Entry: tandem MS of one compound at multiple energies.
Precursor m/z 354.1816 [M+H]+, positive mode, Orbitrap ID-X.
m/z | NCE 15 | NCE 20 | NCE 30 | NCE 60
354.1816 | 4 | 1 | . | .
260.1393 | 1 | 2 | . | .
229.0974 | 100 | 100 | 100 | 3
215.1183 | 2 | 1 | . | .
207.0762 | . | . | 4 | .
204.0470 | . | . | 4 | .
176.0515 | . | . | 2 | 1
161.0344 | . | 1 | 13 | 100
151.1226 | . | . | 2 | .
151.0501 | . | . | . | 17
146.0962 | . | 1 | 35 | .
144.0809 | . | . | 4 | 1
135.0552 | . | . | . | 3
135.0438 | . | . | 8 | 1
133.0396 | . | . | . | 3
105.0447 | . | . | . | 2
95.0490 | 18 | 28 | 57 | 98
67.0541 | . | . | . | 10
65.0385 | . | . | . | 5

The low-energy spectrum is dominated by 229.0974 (C13H13N2O2+), the high-energy spectrum by 161.0344 (C8H5N2O2+).
Product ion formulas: 229.0974 C13H13N2O2+, 161.0344 C8H5N2O2+, 95.0490 C6H7O+, 67.0541 C5H7+. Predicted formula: C20H23N3O3. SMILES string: Cc1ccoc1CN(C)C(=O)c1ccc2c(c1)[nH]c(=O)n2C1CCCC1.
